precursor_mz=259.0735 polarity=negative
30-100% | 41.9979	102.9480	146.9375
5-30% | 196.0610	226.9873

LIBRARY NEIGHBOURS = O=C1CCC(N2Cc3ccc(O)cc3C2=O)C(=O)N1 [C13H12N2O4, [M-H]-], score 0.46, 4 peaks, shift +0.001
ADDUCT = [M-H]-
FORMULA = C10H13FN2O5
PRECURSOR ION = C10H12FN2O5-
RDBE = 5
INSTRUMENT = Orbitrap ID-X
COLLISION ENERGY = NCE 30
